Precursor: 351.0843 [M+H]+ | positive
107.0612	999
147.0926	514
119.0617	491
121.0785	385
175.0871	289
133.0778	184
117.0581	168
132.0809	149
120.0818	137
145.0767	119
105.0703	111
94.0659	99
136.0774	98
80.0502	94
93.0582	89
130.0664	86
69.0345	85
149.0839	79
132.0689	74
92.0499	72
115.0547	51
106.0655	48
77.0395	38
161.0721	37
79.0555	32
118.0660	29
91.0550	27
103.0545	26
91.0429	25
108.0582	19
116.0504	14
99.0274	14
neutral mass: 350.0759
formula: C16H18N2O3S2
fragments: 147.0926 C9H11N2+, 119.0617 C7H7N2+, 107.0612 C6H7N2+
groups: lactam, aniline nitrogen, sulfonamide, benzene ring, thiophene
smiles: CCc1ccc(S(=O)(=O)Nc2ccc(N3CCCC3=O)cc2)s1
instrument: Bruker timsTOF Pro 2
collision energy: 60 eV
ccs: 187.8
